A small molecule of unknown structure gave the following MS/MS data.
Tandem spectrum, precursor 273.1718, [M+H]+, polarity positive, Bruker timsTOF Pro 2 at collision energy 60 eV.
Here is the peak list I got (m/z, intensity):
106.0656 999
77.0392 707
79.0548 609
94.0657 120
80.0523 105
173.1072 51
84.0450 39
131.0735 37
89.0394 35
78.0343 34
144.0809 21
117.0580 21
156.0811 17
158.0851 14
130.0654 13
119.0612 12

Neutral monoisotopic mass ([M+H]+): 273.1718 - 1.0073 = 272.1645 Da
Formula: C15H20N4O, +3.0 ppm, RDBE 8 (one of 11 candidates at 10 ppm).
Diagnostic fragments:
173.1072 C11H13N2+, loss of C4H8N2O
131.0735 C9H9N+, loss of C6H12N3O
106.0656 C7H8N+, loss of C8H13N3O
94.0657 C6H8N+, loss of C9H13N3O
89.0394 C7H5+, loss of C8H16N4O
84.0450 C4H6NO+, loss of C11H15N3
77.0392 C6H5+, loss of C9H16N4O
In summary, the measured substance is COC1CC(c2ncc[nH]2)N(Cc2cccc(C)n2)C1, of composition C15H20N4O.
Note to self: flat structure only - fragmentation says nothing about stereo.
